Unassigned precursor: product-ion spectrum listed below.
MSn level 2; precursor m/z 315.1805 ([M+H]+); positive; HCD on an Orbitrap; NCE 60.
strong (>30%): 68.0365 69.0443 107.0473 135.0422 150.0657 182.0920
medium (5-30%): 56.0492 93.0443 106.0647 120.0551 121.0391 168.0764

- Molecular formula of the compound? C17H22N4O2
- Structure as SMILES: COCc1nc(OC)cc(N2CC(C)(C)C2c2cccnc2)n1
